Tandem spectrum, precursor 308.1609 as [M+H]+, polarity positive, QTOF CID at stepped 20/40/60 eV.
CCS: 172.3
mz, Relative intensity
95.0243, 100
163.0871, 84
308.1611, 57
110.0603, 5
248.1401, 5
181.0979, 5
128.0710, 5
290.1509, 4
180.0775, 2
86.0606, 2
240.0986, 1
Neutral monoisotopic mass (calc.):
307.1532
Formula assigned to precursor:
C15H22N3O4+
What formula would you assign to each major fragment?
248.1401 C13H18N3O2+; 163.0871 C9H11N2O+; 128.0710 C6H10NO2+; 110.0603 C6H8NO+; 95.0243 C4H3N2O+
Deduce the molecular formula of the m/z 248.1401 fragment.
C13H18N3O2+
Detected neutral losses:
C2H4O2 (acetic acid) to 248.1401
Which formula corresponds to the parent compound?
C15H21N3O4
Count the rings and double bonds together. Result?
7
What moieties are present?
carboxylic acid, amide, morpholine, pyrazole
Annotated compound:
2-[4-(1-cyclopentyl-1H-pyrazole-3-carbonyl)morpholin-2-yl]acetic acid
Deduced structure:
c1cn(C2CCCC2)nc1C(=O)N1CCOC(CC(=O)O)C1
